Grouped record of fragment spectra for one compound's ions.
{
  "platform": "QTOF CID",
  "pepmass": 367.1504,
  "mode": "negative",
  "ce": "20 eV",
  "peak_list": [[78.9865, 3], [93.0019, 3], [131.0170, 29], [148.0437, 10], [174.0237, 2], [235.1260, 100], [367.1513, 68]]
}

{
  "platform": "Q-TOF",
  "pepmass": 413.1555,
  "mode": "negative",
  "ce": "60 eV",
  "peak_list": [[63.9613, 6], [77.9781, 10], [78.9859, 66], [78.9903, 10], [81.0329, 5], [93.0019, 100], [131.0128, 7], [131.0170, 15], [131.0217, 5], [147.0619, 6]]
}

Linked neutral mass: 368.1577 from 367.1504 as [M-H]-; 368.1573 from 413.1555 as [M+HCOO]-
Determine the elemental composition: C18H25FN2O3S. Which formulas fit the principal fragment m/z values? from the [M-H]- precursor, 235.1260 C13H16FN2O-; 148.0437 C5H10NO2S-; 131.0170 C5H7O2S-. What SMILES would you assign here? CC1(Cc2ccc(F)cc2)CCCN1C(=O)NC1CCCS(=O)(=O)C1.
